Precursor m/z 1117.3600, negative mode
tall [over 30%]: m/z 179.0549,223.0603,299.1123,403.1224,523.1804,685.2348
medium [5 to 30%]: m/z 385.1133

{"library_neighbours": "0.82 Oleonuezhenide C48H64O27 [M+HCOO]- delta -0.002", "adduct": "[M+HCOO]-", "neutral_mass": "1072.3635", "formula": "C48H64O27", "precursor_ion": "C49H65O29-", "class": "Saccharolipids", "np_class": "Terpenoids / Monoterpenoids / Secoiridoid monoterpenoids", "groups": "ester; alcohol; methoxy; glycoside; benzene ring", "smiles": "CC=C1C(OC2OC(CO)C(O)C(O)C2O)OC=C(C(=O)OC)C1CC(=O)OCC1OC(OCCc2ccc(OC(=O)CC3C(C(=O)OC)=COC(OC4OC(CO)C(O)C(O)C4O)C3=CC)cc2)C(O)C(O)C1O", "name": "GI-3", "instrument": "Orbitrap ID-X", "collision_energy": "NCE 20"}
